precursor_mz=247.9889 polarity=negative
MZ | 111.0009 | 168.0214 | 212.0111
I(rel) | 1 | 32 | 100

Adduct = [M+Cl]-
Candidate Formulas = C9H8ClNO3 (+1.1 ppm), C7H10ClF2NS (+2.1 ppm), C5H9FNO5P (-3.5 ppm), C7H4FN3O4 (+4.3 ppm), C6H9ClFNO4 (-4.3 ppm); 7 CHNOPSFCl formulas within 5 ppm
Formula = C9H8ClNO3
Fragments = 212.0111 C9H7ClNO3-; 168.0214 C8H7ClNO-
Smiles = O=C(O)CNC(=O)c1ccc(Cl)cc1
Name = 2-[(4-chlorophenyl)carbonylamino]acetic acid
Instrument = Orbitrap ID-X
Collision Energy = NCE 20%
